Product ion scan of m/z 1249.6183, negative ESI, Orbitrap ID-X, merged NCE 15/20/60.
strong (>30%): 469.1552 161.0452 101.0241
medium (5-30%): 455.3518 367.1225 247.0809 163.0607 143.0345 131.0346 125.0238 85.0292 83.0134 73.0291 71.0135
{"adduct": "[M+HCOO]-", "neutral_mass": "1204.6241", "formula": "C59H96O25", "rdbe": "12", "class": "Terpene glycosides", "smiles": "CC1OC(OC2C(CO)OC(OC(=O)C34CCC(C)(C)CC3C3=CCC5C6(C)CCC(OC7OCC(O)C(O)C7OC7OC(CO)C(O)C(O)C7OC7OC(C)C(O)C(O)C7O)C(C)(C)C6CCC5(C)C3(C)CC4)C(O)C2O)C(O)C(O)C1O"}
